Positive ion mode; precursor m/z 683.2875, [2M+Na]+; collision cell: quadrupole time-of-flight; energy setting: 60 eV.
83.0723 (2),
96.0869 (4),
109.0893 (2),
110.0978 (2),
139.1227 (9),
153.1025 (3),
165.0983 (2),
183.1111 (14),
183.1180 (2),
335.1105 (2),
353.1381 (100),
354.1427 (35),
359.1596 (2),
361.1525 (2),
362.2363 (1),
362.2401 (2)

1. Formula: C17H19FN4O2
2. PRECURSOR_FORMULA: C34H38F2N8NaO4+
3. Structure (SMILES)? CNC(=O)C1CCCN1C(=O)c1cnn(-c2ccc(F)cc2)c1C
